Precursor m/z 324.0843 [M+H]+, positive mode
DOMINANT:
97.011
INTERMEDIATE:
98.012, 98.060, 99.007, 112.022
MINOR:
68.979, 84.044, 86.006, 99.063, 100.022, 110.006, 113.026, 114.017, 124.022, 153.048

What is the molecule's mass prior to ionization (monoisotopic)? 323.0762. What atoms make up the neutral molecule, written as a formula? C14H17N3O2S2. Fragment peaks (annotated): 112.022 C5H6NS+, 98.060 C5H8NO+, 97.011 C5H5S+. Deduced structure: O=C(CN1CCOC(c2nccs2)C1)NCc1cccs1. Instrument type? Bruker timsTOF Pro 2. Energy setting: 60 eV. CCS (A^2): 173.2.
